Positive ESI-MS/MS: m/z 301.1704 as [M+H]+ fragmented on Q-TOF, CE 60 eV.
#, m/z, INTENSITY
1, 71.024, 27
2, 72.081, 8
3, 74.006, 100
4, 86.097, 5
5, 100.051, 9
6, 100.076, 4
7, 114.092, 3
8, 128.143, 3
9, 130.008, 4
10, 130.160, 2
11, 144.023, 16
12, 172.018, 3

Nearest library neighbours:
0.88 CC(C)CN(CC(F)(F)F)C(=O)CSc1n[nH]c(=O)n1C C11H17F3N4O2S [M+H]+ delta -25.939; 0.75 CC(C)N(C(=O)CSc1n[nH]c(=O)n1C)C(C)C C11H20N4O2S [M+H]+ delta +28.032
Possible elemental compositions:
C8H19F3N8O (-0.9 ppm), C13H24N4O2S (+3.8 ppm), C9H24N4O7 (-4.6 ppm), C12H26ClFN2O3 (+5.1 ppm), C17H26ClFO (-8.3 ppm); 23 CHNOPSFCl formulas within 10 ppm
What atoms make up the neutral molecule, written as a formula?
C13H24N4O2S
Structure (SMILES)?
CC(C)CN(CC(C)C)C(=O)CSc1n[nH]c(=O)n1C
